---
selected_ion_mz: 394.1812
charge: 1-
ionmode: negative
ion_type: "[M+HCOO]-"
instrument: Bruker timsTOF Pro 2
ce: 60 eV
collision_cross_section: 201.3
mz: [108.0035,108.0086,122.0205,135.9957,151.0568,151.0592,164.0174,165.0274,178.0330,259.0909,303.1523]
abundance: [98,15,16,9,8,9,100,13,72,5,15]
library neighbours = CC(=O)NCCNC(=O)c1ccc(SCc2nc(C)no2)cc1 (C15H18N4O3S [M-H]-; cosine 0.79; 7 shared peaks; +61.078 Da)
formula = C18H27N3O2S
precursor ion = C19H28N3O4S-
smiles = CC(C)Sc1ccc(C(=O)NCCCN2CCCC2C(N)=O)cc1
